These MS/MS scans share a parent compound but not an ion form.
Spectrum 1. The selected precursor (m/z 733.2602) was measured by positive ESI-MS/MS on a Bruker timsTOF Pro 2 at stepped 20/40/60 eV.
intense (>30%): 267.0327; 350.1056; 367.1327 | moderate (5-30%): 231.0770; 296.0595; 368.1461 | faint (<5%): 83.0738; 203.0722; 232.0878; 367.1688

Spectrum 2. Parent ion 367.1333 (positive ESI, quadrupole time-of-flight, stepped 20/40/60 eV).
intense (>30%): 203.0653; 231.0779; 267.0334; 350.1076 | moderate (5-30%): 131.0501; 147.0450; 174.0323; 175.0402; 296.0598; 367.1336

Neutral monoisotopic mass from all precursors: 366.1265 from 733.2602 as [2M+H]+; 366.1260 from 367.1333 as [M+H]+.
Q: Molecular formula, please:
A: C17H22N2O5S
Q: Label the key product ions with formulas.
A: from the [M+H]+ precursor, 350.1076 C17H20NO5S+, 296.0598 C13H14NO5S+, 267.0334 C12H11O5S+, 175.0402 C10H7O3+, 131.0501 C9H7O+
Q: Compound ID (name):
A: ethyl 5-[(3-aminopiperidin-1-yl)sulfonyl]-3-methyl-1-benzofuran-2-carboxylate
Q: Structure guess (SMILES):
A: CCOC(=O)c1oc2ccc(S(=O)(=O)N3CCCC(N)C3)cc2c1C
